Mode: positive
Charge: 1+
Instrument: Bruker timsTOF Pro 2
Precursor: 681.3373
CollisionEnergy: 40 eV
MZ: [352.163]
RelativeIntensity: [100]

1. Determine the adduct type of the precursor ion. [2M+Na]+
2. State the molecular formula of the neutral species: C18H23N3O3
3. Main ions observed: 352.163 C18H23N3NaO3+
4. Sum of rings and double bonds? 9
